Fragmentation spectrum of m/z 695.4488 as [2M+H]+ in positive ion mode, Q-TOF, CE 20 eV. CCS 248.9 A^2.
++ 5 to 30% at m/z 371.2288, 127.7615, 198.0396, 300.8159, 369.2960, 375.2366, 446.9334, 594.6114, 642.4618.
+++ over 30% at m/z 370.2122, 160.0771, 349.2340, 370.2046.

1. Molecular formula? C19H29N3O3
2. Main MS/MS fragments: 160.0771 C10H10NO+
3. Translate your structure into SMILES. CC(C)(C)C(NC(N)=O)C(=O)N1CCC(COc2ccccc2)CC1
